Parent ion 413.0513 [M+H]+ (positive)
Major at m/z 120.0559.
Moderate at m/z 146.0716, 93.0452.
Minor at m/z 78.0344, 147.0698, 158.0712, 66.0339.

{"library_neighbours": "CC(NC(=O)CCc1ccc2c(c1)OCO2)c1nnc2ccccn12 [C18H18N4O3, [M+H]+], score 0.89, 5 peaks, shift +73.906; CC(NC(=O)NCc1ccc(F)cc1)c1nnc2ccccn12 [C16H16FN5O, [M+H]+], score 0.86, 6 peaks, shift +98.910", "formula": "C16H17ClN4O3S2", "smiles": "CSCCC(NS(=O)(=O)c1cccc(Cl)c1O)c1nnc2ccccn12", "instrument": "Bruker timsTOF Pro 2", "collision_energy": "60 eV", "ccs": "189.3"}
